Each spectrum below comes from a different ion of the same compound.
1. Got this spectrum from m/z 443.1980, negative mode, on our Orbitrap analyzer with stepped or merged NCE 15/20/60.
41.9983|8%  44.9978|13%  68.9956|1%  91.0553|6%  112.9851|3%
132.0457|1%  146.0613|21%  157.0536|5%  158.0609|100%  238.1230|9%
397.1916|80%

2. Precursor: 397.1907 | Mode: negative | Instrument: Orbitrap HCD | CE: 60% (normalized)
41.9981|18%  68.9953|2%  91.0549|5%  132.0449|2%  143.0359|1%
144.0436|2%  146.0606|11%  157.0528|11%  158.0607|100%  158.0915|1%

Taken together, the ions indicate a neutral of 398.1998 from 443.1980 as [M+HCOO]-, 398.1980 from 397.1907 as [M-H]-.
{"formula": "C26H26N2O2", "fragments": "from the [M-H]- precursor, 158.0607 C10H8NO-; 157.0528 C10H7NO-; 146.0606 C9H8NO-; 91.0549 C7H7-; 41.9981 CNO-", "smiles": "CC(NC(=O)C(Cc1ccccc1)Cc1ccccc1)c1ccc2c(c1)CC(=O)N2"}
